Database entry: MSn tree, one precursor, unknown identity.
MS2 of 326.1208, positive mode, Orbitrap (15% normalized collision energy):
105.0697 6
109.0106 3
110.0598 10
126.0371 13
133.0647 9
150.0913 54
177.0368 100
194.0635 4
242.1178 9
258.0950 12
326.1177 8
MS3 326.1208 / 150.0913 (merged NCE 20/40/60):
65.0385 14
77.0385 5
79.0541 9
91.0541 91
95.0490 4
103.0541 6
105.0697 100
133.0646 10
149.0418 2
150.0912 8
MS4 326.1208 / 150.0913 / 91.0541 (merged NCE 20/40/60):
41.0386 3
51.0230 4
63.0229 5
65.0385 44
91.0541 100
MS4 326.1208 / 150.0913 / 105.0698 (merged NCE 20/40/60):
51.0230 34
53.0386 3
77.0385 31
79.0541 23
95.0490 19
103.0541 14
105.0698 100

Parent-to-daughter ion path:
C19H20NO2S+, minus C10H8OS gives C9H12NO+, minus C2H5NO gives C7H7+
C19H20NO2S+, minus C10H8OS gives C9H12NO+, minus CH3NO gives C8H9+
- Adduct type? [M+H]+
- Chemical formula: C19H19NO2S
- 2D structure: O=C(CCc1ccccc1)NCC(c1ccco1)c1cccs1
